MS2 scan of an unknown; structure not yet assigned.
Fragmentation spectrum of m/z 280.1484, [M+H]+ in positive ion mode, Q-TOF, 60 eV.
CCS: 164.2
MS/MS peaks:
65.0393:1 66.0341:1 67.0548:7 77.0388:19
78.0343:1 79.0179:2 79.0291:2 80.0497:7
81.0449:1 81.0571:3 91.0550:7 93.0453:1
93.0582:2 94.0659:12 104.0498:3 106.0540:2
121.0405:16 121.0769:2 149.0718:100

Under [M+H]+, neutral M equals 280.1484 - 1.0073 = 279.1411 Da.
Taking C14H21N3OS from the 17 candidates at 10 ppm (+2.1 ppm error, RDBE 6).
Given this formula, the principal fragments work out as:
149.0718 C8H9N2O+, loss of C6H13NS
121.0405 C6H5N2O+, loss of C8H17NS
81.0571 C5H7N+, loss of C9H15N2OS
80.0497 C5H6N+, loss of C9H16N2OS
Cleavage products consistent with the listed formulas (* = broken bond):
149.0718 *C(=O)c1[nH]nc2c1CCCC2
With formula C14H21N3OS, the structure that explains the spectrum is C1CCCc2c1n[nH]c2C(=O)N1CC(C)SC(C)C1.
